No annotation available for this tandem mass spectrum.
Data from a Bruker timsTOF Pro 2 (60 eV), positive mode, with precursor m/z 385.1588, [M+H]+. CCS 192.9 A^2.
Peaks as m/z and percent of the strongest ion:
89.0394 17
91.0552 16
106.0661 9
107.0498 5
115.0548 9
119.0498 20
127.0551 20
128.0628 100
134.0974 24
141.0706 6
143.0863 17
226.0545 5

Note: [M+H]+ assumed; M = 385.1588 - 1.0073 = 384.1515 Da.
With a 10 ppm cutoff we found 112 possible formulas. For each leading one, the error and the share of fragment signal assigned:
C14H24N8OS2 +0.2 ppm, 100%
C21H22ClFN4 -0.5 ppm, 100%
C19H18F2N6O +1.3 ppm, 100%
C21H24N2O3S +2.0 ppm, 100%
C13H20N8O6 +2.5 ppm, 100%
Tie-break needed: C21H24N2O3S = C13H20N8O6 on fragment coverage. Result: C21H24N2O3S (+2.0 ppm, RDBE 11).
Peak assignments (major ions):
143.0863 C11H11+, loss of C10H14N2O3S
128.0628 C10H8+, loss of C11H17N2O3S
127.0551 C10H7+, loss of C11H18N2O3S
119.0498 C8H7O+, loss of C13H18N2O2S
89.0394 C7H5+, loss of C14H20N2O3S
Observed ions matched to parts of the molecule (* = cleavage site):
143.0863 *CC1CCC(*)c2ccccc21
128.0628 *C1CCC(*)c2ccccc21
127.0551 *C1CCC(*)c2ccccc21
119.0498 *C(=O)c1cc(*)ccc1C
The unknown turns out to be 3-[(1S,8S)-9-azatricyclo[6.2.2.0,2,7]dodeca-2,4,6-triene-9-carbonyl]-N-ethyl-4-methylbenzene-1-sulfonamide; its formula is C21H24N2O3S and its SMILES is c1ccc2c(c1)C1CCC2N(C(=O)c2cc(S(=O)(=O)NCC)ccc2C)C1.
